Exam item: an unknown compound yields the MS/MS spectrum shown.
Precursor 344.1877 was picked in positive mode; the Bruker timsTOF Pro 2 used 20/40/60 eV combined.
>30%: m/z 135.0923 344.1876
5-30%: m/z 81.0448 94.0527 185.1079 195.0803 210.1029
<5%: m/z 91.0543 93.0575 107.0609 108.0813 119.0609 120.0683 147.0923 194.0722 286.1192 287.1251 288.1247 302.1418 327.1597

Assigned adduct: [M+H]+. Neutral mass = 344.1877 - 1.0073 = 343.1804 Da.
37 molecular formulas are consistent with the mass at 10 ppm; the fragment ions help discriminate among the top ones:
C21H21N5 +2.1 ppm, 96%
C20H26ClN3 -3.2 ppm, 89%
C18H25N5S -7.7 ppm, 89%
C21H21N5 accounts for the largest share of fragment intensity and is selected (+2.1 ppm, RDBE 14).
Top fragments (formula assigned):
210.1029 C13H12N3+, loss of C8H10N2
185.1079 C12H13N2+, loss of C9H9N3
135.0923 C8H11N2+, loss of C13H11N3
94.0527 C5H6N2+, loss of C16H16N3
81.0448 C4H5N2+, loss of C17H17N3
The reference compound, Cc1cc(C)c2ncc(C#N)c(N3CCc4c(ncn4C4CC4)C3)c2c1, has the formula C21H21N5.
